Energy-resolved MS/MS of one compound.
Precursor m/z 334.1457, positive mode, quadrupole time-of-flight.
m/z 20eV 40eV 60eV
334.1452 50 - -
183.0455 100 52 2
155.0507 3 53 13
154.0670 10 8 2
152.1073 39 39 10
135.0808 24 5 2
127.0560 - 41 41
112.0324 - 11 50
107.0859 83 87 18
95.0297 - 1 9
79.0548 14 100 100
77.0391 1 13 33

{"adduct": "[M+H]+", "fragments": "183.0455 C9H8FO3+, 155.0507 C8H8FO2+, 152.1073 C9H14NO+, 135.0808 C9H11O+, 127.0560 C7H8FO+, 112.0324 C6H5FO+, 107.0859 C8H11+, 77.0391 C6H5+", "formula": "C18H20FNO4", "smiles": "COc1ccc(C(NC(=O)C2CC3C=CC2CC3)C(=O)O)cc1F"}
